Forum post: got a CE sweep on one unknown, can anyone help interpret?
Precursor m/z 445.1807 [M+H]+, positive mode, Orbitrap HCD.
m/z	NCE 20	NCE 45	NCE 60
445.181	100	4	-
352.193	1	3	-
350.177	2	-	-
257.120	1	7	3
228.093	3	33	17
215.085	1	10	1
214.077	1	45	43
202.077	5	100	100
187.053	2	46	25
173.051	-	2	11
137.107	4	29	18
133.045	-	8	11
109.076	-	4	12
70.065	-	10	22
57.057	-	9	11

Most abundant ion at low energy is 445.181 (C21H26FN6O2S+); at high energy it is 202.077 (C11H9FN3+).
formula	C21H25FN6O2S
smiles	CCn1nc(C)c(S(=O)(=O)N(C)C2CN(c3ccc(-c4ccc(F)cc4)nn3)C2)c1C
